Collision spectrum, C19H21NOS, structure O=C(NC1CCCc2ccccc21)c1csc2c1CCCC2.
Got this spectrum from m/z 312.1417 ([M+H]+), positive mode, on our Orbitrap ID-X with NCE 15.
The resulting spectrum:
[182.0635,100%] C9H12NOS+
[131.0855,51%] C10H11+
[312.1415,17%] C19H22NOS+
[139.0575,8%] C8H11S+
